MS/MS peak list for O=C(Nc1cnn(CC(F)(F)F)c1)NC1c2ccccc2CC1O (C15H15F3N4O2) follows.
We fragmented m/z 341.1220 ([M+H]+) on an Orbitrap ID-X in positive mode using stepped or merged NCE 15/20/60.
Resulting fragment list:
MINOR [below 5%] | 122.0349 [C5H4N3O+]
INTERMEDIATE [5-30%] | 192.0380 [C6H5F3N3O+] / 115.0543 [C9H7+] / 105.0699 [C8H9+] / 91.0542 [C7H7+] / 79.0542 [C6H7+]
DOMINANT [above 30% of base peak] | 209.0647 [C6H8F3N4O+] / 133.0648 [C9H9O+]
